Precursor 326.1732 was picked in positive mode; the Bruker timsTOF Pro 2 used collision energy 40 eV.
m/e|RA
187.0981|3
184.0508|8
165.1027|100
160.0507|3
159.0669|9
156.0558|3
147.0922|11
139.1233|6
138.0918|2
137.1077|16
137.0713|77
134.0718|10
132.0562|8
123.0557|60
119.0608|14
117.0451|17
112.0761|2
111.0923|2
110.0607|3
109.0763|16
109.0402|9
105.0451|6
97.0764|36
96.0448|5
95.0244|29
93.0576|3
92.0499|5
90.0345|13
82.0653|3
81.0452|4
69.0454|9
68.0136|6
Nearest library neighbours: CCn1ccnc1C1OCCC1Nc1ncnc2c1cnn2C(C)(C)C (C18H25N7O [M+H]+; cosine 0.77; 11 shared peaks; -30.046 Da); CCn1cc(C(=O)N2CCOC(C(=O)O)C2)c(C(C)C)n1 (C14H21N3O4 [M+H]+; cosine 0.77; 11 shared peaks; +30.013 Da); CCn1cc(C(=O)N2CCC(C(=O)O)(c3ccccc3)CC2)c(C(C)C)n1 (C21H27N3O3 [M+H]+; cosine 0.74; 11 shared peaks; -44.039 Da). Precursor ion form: [M+H]+. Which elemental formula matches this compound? C16H19N7O. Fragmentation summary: 165.1027 C9H13N2O+, 137.0713 C7H9N2O+, 123.0557 C6H7N2O+. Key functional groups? amide, benzene ring, pyrazole. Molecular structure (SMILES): CCn1cc(C(=O)Nc2cccc(-n3cnnn3)c2)c(C(C)C)n1.
